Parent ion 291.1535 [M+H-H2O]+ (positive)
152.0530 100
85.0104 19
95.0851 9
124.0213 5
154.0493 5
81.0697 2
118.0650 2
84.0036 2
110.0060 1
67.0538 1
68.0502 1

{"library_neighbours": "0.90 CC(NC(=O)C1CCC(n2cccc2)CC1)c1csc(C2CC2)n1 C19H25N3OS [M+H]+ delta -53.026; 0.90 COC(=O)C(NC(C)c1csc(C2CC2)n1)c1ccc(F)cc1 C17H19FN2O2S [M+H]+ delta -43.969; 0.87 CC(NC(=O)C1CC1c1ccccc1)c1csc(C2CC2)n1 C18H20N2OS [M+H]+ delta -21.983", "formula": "C16H24N2O2S", "precursor_ion": "C16H23N2OS+", "fragments": "152.0530 C8H10NS+, 124.0213 C6H6NS+, 95.0851 C7H11+", "name": "N-[1-(2-cyclopropyl-1,3-thiazol-4-yl)ethyl]-2-(1-hydroxycyclohexyl)acetamide", "smiles": "CC(NC(=O)CC1(O)CCCCC1)c1csc(C2CC2)n1", "instrument": "Bruker timsTOF Pro 2", "collision_energy": "40 eV", "ccs": "170.1"}
